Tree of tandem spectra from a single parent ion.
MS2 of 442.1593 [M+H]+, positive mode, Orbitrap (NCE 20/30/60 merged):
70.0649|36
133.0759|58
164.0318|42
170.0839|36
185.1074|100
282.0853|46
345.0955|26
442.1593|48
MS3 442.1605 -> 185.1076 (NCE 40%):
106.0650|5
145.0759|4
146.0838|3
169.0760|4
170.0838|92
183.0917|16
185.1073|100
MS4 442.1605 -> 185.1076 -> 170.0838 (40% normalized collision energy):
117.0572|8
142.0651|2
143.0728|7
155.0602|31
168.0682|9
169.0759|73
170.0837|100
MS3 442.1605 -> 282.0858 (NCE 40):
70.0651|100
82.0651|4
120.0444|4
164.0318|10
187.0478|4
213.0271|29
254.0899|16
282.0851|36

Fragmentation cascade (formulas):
C21H19F3N7O+ -(C9H6F3N5O)-> C12H13N2+ -(CH3)-> C11H10N2+
Neutral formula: C21H18F3N7O
Structure, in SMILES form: Cc1ccc2nc(C3CCCN3C(=O)c3cn(-c4ccc(C(F)(F)F)cn4)nn3)[nH]c2c1
